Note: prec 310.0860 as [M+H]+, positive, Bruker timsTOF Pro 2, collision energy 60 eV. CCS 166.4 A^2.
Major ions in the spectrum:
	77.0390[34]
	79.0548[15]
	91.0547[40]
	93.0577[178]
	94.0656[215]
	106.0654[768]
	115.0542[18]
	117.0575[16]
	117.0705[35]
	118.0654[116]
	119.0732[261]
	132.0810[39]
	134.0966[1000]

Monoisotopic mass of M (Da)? 309.0783. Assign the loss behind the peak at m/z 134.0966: C4H4N2O4S. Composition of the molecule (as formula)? C13H15N3O4S. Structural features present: carboxylic acid, aniline nitrogen, sulfonamide, benzene ring, imidazole. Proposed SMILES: CC(C)(C(=O)O)c1ccc(NS(=O)(=O)c2cnc[nH]2)cc1.
